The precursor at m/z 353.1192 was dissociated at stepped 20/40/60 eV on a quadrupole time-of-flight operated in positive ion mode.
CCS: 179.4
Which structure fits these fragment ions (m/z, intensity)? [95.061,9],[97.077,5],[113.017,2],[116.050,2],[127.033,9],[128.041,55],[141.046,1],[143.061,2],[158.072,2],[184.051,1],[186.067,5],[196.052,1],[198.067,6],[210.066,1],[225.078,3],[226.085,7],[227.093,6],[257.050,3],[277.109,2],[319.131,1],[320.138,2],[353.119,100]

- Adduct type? [M+H]+
- Theoretical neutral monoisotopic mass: 352.1106
- What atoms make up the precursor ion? C17H17N6OS+
- Fragment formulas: 128.041 C5H8N2S+; 127.033 C5H7N2S+; 95.061 C5H7N2+
- formula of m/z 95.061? C5H7N2+
- Neutral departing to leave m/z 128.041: C12H9N4O
- Molecular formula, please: C17H16N6OS
- Sum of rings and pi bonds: 13
- Substructures: thioether, benzene ring, imidazole, pyrazole, pyrimidine
- Annotation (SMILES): Cc1nc(SCc2nc3c(cnn3-c3ccccc3)c(=O)[nH]2)[nH]c1C
- Chemical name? 6-{[(4,5-dimethyl-1H-imidazol-2-yl)sulfanyl]methyl}-1-phenyl-1H,4H,5H-pyrazolo[3,4-d]pyrimidin-4-one
